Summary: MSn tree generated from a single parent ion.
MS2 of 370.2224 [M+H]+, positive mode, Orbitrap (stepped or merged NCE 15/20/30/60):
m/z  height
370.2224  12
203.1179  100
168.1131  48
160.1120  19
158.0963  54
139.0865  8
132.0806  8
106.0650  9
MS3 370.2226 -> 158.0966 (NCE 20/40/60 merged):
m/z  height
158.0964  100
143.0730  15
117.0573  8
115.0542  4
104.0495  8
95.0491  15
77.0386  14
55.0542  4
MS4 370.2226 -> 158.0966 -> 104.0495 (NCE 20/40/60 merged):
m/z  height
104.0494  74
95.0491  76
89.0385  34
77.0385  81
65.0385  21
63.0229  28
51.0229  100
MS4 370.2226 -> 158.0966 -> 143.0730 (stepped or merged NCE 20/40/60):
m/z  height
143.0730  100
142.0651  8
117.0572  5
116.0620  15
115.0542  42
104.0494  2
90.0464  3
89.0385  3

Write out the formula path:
C20H28N5O2+ -(C9H16N4O2)-> C11H12N+ -(C4H6)-> C7H6N+
C20H28N5O2+ -(C9H16N4O2)-> C11H12N+ -(CH3)-> C10H9N+
1. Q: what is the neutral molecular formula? C20H27N5O2
2. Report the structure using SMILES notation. Cc1noc(C2CCCN(C(=O)NCC3CCN(c4ccccc4)C3)C2)n1
